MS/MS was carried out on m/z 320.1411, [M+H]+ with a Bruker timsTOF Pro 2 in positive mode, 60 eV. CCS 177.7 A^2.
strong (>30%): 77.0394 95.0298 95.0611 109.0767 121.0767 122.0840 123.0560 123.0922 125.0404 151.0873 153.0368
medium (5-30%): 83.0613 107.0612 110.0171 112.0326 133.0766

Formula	C16H18FN3O3
Smiles	Cc1c[nH]c(C2(NC(=O)c3ccc(F)c(OC)c3)CCOC2)n1
